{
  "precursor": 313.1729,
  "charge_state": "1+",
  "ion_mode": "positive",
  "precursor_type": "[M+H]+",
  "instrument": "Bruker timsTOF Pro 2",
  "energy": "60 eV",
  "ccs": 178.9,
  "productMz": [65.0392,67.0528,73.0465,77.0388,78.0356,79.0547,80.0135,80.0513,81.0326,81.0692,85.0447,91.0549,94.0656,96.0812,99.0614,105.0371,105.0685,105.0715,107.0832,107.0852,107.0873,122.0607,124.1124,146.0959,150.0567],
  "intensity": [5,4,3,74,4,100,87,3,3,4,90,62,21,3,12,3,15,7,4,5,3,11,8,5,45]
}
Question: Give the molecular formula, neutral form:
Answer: C16H22F2N2O2
Question: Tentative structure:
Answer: O=C(NCCC1CCC(F)(F)CC1)c1onc2c1CCCC2
